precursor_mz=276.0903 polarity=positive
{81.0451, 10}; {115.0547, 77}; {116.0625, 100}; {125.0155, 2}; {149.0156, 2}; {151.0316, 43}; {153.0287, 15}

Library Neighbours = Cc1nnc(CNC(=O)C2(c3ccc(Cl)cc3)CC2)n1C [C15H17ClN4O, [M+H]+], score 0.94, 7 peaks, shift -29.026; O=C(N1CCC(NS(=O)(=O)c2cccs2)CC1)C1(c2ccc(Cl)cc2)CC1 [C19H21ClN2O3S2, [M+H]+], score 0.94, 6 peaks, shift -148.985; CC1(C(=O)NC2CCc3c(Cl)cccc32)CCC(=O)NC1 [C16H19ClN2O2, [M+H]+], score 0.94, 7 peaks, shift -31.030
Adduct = [M+H]+
Formula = C14H14ClN3O
Fragments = 151.0316 C9H8Cl+; 116.0625 C9H8+; 115.0547 C9H7+
Name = 1-(3-chlorophenyl)-N-[(1H-pyrazol-3-yl)methyl]cyclopropane-1-carboxamide
Smiles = C(=O)(NCc1cc[nH]n1)C1(c2cccc(Cl)c2)CC1
Instrument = Bruker timsTOF Pro 2
Collision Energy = 40 eV
Ccs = 166.5
